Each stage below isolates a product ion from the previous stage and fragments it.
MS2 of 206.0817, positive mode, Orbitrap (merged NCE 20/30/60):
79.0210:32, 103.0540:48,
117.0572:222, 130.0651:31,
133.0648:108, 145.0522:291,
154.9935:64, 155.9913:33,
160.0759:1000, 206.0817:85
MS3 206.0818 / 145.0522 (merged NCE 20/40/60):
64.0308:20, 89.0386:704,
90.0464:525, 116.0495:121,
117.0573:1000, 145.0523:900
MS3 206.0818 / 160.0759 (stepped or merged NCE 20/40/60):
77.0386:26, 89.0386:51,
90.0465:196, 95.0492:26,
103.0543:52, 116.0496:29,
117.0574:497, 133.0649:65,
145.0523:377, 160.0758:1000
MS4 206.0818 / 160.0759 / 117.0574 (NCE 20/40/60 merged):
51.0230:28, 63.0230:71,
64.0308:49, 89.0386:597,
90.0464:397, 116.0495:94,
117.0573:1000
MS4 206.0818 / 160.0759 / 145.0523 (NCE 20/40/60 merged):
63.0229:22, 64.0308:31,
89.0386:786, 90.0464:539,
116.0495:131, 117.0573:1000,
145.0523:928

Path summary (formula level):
C11H12NO3+, minus C2H5O2 gives C9H7NO+
C11H12NO3+, minus CH2O2 gives C10H10NO+, minus C2H3O gives C8H7N+
C11H12NO3+, minus CH2O2 gives C10H10NO+, minus CH3 gives C9H7NO+
ADDUCT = [M+H]+
FORMULA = C11H11NO3
SMILES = COc1ccc2[nH]cc(CC(=O)O)c2c1
NAME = 5-Methoxyindole-3-acetic acid
REPORTED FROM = Solanum lycopersicum
